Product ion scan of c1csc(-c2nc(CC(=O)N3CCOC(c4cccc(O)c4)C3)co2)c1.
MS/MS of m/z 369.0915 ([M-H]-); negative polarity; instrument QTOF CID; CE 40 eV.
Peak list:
```
82.9966	8
91.0548	3
93.0350	4
106.0438	5
107.0511	10
119.0471	3
121.0294	100
122.0369	19
123.0448	11
132.0460	4
133.0672	3
135.0454	57
148.0769	48
160.0762	5
162.0047	5
164.0163	17
172.0388	3
178.0880	78
189.9967	21
285.0899	5
```
